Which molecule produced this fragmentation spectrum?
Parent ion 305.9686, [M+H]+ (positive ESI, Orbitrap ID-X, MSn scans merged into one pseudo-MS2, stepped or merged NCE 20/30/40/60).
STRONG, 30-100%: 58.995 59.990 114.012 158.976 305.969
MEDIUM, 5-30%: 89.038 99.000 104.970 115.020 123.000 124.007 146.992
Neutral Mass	304.9615
Precursor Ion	C10H10Cl2N3S2+
Fragments	158.976 C7H5Cl2+; 114.012 C3H4N3S+; 58.995 C2H3S+
Formula	C10H9Cl2N3S2
Rdbe	7
Groups	thioether; benzene ring; aryl chloride
Smiles	Nc1nnc(CSCc2ccc(Cl)cc2Cl)s1
